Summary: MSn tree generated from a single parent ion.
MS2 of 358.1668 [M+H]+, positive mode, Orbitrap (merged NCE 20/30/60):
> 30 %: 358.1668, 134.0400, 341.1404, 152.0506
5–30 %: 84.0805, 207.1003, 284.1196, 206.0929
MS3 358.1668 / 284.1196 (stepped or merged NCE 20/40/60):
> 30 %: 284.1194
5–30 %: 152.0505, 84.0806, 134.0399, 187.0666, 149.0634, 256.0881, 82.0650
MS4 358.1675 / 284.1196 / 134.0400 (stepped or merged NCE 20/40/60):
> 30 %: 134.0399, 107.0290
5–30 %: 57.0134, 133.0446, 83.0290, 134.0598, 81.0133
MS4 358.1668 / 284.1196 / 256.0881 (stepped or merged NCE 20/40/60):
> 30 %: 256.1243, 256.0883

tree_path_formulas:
C18H21FN5O2+, minus C2H6N2O gives C16H15FN3O+, minus C8H10N2O gives C8H5FN+
C18H21FN5O2+, minus C2H6N2O gives C16H15FN3O+, minus C2H4 gives C14H11FN3O+
FORMULA	C18H20FN5O2
NAME	Trelagliptin
SMILES	C(#N)c1ccc(F)cc1Cn1c(N2CCCC(N)C2)cc(=O)n(C)c1=O
